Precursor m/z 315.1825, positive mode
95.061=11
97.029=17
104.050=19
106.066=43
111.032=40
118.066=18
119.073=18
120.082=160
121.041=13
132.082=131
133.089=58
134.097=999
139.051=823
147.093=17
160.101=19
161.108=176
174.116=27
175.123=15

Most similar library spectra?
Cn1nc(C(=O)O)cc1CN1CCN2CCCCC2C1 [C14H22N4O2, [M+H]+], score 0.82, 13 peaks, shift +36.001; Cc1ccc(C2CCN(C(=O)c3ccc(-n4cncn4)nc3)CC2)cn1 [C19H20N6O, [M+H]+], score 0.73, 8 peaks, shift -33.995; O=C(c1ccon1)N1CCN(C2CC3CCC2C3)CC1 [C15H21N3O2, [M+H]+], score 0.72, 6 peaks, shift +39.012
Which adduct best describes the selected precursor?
[M+H]+
Chemical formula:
C17H22N4O2
RDBE:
9
Tentative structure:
CC1CN(Cc2cc(C(=O)O)nn2C)CCN1c1ccccc1
Which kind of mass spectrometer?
Bruker timsTOF Pro 2
Collision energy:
40 eV
